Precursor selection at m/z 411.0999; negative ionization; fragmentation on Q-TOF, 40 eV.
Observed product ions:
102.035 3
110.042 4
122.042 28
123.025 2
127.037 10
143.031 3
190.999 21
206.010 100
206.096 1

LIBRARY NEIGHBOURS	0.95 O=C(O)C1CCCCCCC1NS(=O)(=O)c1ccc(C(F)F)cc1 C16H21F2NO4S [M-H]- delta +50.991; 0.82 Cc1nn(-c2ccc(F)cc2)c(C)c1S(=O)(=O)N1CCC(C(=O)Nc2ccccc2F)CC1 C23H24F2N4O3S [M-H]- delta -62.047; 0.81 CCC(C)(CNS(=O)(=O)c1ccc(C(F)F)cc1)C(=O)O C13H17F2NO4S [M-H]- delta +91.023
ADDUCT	[M-H]-
FORMULA	C19H19F3N2O3S
SMILES	O=C(Nc1ccc(F)cc1)C1CCN(S(=O)(=O)c2ccc(C(F)F)cc2)CC1
